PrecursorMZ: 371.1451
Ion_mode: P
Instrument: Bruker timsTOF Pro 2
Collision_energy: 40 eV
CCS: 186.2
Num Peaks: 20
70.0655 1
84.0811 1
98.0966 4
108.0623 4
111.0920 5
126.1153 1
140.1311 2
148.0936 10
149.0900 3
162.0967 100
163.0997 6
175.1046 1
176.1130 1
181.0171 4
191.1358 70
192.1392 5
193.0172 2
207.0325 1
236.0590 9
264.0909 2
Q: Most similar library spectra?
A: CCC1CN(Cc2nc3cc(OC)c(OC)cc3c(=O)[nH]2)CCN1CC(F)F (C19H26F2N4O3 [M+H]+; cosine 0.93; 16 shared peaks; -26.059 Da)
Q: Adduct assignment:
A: [M+H]+
Q: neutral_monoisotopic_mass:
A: 370.1372
Q: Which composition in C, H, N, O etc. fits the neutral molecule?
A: C17H21ClF2N4O
Q: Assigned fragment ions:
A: 236.0590 C11H11ClN3O+, 191.1358 C9H17F2N2+, 162.0967 C7H12F2N2+, 148.0936 C7H12F2N+, 111.0920 C6H11N2+
Q: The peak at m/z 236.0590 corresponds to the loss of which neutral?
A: C6H11F2N
Q: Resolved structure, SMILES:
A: CCC1CN(Cc2nc3ccc(Cl)cc3c(=O)[nH]2)CCN1CC(F)F
